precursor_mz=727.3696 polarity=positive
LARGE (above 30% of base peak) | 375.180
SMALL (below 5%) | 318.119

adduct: [2M+Na]+
neutral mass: 352.1899
formula: C20H24N4O2
precursor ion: C40H48N8NaO4+
instrument: Bruker timsTOF Pro 2
collision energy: 60 eV
ccs: 253.2
